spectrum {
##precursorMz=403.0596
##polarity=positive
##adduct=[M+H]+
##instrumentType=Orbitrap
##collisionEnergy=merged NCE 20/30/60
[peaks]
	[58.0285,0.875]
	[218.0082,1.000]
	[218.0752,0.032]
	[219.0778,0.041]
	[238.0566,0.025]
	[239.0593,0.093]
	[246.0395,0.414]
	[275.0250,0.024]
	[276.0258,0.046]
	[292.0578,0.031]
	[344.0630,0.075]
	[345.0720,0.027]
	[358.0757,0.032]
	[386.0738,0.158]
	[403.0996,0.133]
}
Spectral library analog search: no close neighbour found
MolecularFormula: C16H16F2N2O4S2
Exercise: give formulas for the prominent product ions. 246.0395 C10H10F2NO2S+; 218.0082 C8H6F2NO2S+; 58.0285 C2H4NO+
What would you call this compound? PEPA
2D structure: NC(=O)COc1c(F)cc(SCCNS(=O)(=O)c2ccccc2)cc1F
